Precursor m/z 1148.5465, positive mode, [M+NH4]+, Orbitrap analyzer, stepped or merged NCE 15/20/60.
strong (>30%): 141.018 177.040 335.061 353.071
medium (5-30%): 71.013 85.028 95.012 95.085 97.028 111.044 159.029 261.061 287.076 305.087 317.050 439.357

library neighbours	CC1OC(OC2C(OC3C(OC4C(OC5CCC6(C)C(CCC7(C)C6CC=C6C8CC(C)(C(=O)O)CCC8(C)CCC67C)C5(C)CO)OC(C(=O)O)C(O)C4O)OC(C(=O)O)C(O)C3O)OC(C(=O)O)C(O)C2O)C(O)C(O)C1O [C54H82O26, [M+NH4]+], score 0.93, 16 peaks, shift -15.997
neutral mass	1130.5145
formula	C54H82O25
class	Lipids and lipid-like molecules > Prenol lipids > Terpene glycosides
smiles	CC1OC(OC2C(OC3C(OC4C(OC5CCC6(C)C(CCC7(C)C6CC=C6C8CC(C)(C(=O)O)CCC8(C)CCC67C)C5(C)C)OC(C(=O)O)C(O)C4O)OC(C(=O)O)C(O)C3O)OC(C(=O)O)C(O)C2O)C(O)C(O)C1O
